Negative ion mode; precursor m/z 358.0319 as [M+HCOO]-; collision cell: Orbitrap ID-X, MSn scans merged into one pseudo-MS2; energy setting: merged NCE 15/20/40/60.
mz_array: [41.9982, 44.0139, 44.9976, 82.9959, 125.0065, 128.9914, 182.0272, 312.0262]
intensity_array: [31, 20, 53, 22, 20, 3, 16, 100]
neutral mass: 313.0340
candidate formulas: C14H13ClFNO2S (-0.8 ppm), C9H10F3N3O4S (-2.3 ppm), C7H4F5N7O2 (-3.1 ppm), C9H8ClN7O4 (+3.4 ppm), C11H14ClF2NO3S (-4.5 ppm); 39 CHNOPSFCl formulas within 5 ppm
formula: C14H13ClFNO2S
groups: amide; alcohol; benzene ring; thiophene; aryl fluoride; aryl chloride
smiles: O=C(NCCC(O)c1cccs1)c1c(F)cccc1Cl
